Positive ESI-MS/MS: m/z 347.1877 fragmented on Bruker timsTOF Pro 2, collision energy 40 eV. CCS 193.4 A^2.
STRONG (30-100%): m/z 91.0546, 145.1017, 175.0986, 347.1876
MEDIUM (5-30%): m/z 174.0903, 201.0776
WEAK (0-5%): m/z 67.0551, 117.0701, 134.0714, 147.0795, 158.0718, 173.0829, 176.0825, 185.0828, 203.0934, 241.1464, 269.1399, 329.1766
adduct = [M+H]+
formula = C21H22N4O
smiles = c1ccccc1C1(C(=O)Nc2cccc(-c3n[nH]c(C)n3)c2)CCCC1
